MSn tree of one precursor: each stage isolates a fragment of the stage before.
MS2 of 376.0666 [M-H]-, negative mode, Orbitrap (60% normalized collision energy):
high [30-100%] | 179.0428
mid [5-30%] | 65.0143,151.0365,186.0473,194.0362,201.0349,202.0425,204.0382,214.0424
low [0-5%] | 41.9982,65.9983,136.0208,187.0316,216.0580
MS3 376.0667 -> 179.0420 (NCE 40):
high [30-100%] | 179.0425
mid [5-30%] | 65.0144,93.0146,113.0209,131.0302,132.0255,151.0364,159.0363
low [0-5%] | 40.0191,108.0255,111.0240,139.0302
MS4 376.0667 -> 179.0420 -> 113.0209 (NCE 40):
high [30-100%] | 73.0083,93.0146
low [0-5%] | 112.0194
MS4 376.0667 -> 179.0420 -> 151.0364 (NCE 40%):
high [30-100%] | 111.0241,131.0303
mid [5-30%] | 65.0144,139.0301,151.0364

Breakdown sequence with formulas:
C18H13ClF2N3O2- -(C9H8ClNO2)-> C9H5F2N2- -(C3H2N2)-> C6H3F2-
C18H13ClF2N3O2- -(C9H8ClNO2)-> C9H5F2N2- -(N2)-> C9H5F2-
Which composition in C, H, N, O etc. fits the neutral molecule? C18H14ClF2N3O2. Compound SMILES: O=C(NCC(O)c1cccc(Cl)c1)c1cn[nH]c1-c1c(F)cccc1F.
